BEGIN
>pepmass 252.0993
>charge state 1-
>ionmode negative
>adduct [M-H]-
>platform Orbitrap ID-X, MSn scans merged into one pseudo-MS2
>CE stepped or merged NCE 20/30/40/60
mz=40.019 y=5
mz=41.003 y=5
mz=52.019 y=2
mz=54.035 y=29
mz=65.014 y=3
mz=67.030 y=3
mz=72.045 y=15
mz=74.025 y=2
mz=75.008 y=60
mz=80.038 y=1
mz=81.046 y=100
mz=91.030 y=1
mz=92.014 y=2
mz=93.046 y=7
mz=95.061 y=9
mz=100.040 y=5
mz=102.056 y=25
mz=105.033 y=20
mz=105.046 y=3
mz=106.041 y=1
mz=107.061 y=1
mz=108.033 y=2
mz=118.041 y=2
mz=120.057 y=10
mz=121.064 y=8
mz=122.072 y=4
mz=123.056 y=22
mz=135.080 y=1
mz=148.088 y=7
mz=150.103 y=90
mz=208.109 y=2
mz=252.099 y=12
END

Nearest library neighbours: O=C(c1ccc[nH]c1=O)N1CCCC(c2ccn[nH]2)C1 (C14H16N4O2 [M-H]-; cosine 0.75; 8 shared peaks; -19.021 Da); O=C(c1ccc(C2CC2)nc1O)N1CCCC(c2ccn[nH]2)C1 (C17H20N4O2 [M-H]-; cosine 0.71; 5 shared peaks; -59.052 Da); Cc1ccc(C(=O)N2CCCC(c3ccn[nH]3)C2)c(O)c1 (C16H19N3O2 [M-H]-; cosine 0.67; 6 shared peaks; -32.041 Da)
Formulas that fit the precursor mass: C11H15N3O4 (+1.3 ppm), C9H17F2N3OS (+2.1 ppm), C8H16FN3O5 (-3.2 ppm), C14H14F3N (-5.0 ppm); 7 CHNOPSFCl formulas within 5 ppm
What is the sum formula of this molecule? C11H15N3O4
Assign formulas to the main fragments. 150.103 C8H12N3-; 123.056 C6H7N2O-; 105.033 C5H3N3-; 102.056 C4H8NO2-; 81.046 C4H5N2-; 75.008 C2H3O3-; 72.045 C3H6NO-; 54.035 C3H4N-
Resolved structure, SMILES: CCN1C(=O)COC(C(=O)O)C1c1ccnn1C
